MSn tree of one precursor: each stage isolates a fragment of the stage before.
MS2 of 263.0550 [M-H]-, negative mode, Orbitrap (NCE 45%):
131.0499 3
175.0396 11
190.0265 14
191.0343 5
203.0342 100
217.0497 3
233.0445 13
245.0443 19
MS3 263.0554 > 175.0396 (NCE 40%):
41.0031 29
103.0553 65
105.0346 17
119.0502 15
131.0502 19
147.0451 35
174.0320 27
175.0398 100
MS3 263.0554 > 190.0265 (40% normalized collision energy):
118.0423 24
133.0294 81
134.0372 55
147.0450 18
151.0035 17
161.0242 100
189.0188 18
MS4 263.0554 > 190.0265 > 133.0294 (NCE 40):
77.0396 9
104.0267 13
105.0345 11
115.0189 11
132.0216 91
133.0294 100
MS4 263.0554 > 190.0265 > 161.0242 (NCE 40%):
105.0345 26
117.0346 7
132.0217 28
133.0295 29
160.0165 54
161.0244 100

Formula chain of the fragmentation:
C13H11O6- -(C3H4O3)-> C10H7O3-
C13H11O6- -(C3H5O2)-> C10H6O4- -(C2HO2)-> C8H5O2-
C13H11O6- -(C3H5O2)-> C10H6O4- -(CHO)-> C9H5O3-
{"formula": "C13H12O6", "smiles": "CC1(O)Cc2oc3cc(O)c(O)cc3c(=O)c2CO1", "name": "Penialidin F", "reported_from": "Penicillium simplicissimum, Penicillium janthinellum and 1 more"}
